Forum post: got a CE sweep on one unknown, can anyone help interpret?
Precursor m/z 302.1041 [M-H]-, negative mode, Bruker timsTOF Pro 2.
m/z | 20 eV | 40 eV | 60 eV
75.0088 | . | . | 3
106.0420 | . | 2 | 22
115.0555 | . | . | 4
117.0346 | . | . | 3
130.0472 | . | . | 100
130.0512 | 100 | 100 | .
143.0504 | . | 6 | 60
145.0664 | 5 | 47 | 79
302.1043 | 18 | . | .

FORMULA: C16H17NO5
SMILES: CC(C(=O)N1CCOC(C(=O)O)C1)c1cc2ccccc2o1
NAME: 4-[2-(1-benzofuran-2-yl)propanoyl]morpholine-2-carboxylic acid
